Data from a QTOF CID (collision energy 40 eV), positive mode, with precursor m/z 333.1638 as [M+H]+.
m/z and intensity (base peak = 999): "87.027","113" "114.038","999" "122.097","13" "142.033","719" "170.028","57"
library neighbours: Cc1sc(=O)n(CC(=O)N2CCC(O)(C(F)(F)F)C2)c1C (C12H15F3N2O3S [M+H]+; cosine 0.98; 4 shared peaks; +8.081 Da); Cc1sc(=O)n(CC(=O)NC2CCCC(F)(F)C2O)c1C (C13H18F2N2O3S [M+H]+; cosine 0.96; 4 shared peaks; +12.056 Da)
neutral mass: 332.1558
formula: C18H24N2O2S
fragments: 170.028 C7H8NO2S+, 142.033 C6H8NOS+, 114.038 C5H8NS+
smiles: Cc1ccc(C)c(N(C(=O)Cn2c(C)c(C)sc2=O)C(C)C)c1
